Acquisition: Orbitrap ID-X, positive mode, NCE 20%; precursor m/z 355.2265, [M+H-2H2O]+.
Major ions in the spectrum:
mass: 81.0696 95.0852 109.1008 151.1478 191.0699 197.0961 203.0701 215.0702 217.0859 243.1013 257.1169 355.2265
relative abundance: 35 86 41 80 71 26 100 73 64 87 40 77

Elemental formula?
C23H34O5
Candidate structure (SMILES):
CCCCCC(O)CCC1C(O)CC2Cc3c(cccc3OCC(=O)O)CC21
Molecule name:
Treprostinil
